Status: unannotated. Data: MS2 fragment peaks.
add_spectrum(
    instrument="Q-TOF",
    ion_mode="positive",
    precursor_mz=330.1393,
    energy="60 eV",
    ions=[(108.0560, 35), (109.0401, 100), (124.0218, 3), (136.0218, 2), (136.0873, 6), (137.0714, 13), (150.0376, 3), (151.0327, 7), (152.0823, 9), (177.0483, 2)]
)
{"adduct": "[M+H]+", "formula": "C16H19N5OS", "smiles": "CCn1nc(C)cc1C(=O)NCCNc1nc2ccccc2s1"}
